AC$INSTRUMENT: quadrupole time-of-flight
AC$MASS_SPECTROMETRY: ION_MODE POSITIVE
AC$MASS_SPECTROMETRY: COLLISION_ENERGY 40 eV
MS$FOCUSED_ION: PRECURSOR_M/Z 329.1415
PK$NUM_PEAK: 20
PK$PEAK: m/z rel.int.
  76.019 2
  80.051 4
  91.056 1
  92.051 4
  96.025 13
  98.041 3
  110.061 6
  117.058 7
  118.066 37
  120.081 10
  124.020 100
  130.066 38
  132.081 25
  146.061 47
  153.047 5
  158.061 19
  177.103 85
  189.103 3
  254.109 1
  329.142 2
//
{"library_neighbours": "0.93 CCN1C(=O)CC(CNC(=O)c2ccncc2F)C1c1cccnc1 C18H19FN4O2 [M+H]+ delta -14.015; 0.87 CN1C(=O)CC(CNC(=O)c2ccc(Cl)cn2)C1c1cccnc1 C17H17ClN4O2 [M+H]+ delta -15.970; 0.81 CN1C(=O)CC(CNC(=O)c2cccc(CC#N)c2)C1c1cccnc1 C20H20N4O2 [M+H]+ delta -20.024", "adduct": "[M+H]+", "formula": "C17H17FN4O2", "fragments": "158.061 C10H8NO+; 132.081 C9H10N+; 124.020 C6H3FNO+", "smiles": "CN1C(=O)CC(CNC(=O)c2ccncc2F)C1c1cccnc1"}
